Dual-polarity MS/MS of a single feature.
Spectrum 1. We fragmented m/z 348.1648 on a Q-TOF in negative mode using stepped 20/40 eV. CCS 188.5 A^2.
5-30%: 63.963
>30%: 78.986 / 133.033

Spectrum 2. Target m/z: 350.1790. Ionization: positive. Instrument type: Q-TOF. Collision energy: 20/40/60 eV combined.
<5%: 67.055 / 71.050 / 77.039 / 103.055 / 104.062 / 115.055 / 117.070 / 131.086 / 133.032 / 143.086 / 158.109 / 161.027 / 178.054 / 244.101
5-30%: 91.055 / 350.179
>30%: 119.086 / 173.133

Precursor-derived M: 349.1721 from 348.1648 as [M-H]-, 349.1717 from 350.1790 as [M+H]+.
Which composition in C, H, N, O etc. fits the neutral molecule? C19H27NO3S. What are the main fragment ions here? from the [M+H]+ precursor, 244.101 C11H18NO3S+, 178.054 C6H12NO3S+, 173.133 C13H17+, 119.086 C9H11+, 91.055 C7H7+. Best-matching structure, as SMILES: Cc1ccc(C2(CNC(=O)C3(S(C)(=O)=O)CCC3)CCC2)cc1C.
